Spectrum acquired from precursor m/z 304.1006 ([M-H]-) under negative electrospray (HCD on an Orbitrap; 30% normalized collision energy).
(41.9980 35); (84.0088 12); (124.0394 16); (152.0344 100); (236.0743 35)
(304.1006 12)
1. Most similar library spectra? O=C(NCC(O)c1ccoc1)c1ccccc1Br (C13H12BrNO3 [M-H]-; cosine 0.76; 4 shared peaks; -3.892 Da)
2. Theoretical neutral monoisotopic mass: 305.1086
3. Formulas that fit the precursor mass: C13H17F2NO5 (+1.3 ppm), C11H19F4NO2S (+2.0 ppm), C16H19NO3S (-2.3 ppm), C8H21ClFN5O2S (-3.2 ppm), C8H18ClF2N5O3 (+4.1 ppm); 19 CHNOPSFCl formulas within 5 ppm
4. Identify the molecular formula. C16H19NO3S
5. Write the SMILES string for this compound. C1CCCC1(C(=O)NCC(O)c1ccoc1)c1cccs1
